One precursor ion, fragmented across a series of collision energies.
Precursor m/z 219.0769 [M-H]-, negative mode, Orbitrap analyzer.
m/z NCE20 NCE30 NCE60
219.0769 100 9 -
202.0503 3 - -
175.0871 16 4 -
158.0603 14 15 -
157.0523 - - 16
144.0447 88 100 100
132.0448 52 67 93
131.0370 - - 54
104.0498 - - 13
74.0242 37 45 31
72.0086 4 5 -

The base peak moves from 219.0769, C11H11N2O3-, at the lowest energy to 144.0447, C9H6NO-, at the highest.
Q: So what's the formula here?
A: C11H12N2O3
Q: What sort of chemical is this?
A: Organoheterocyclic compounds > Indoles and derivatives > Tryptamines and derivatives
Q: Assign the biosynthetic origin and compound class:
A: Amino acids and Peptides > Small peptides
Q: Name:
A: 5-hydroxy-L-tryptophan
Q: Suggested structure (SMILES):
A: O=C(O)C(N)Cc1c[nH]c2ccc(O)cc12
Q: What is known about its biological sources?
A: Homo sapiens
